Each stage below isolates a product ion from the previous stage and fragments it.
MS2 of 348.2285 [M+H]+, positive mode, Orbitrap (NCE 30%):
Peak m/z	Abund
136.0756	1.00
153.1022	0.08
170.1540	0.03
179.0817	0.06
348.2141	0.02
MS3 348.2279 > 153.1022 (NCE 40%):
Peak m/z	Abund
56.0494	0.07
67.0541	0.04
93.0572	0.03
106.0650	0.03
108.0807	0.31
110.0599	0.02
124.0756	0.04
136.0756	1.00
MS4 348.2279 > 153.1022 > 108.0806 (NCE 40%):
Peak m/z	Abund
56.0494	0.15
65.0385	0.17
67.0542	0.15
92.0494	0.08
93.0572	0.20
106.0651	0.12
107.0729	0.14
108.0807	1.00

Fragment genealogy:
C19H30N3O3+ -(C11H17NO2)-> C8H13N2O+ -(CH3NO)-> C7H10N+
1. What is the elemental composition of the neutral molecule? C19H29N3O3
2. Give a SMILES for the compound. c1(C)ccc(CNC(=O)NC2CCC3(CCOCC3)CC2)c(=O)n1C
